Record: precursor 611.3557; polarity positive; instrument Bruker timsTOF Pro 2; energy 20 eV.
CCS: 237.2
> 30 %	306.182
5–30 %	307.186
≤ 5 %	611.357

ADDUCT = [2M+H]+
FORMULA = C16H23N3O3
PRECURSOR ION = C32H47N6O6+
FRAGMENTS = 306.182 C16H24N3O3+
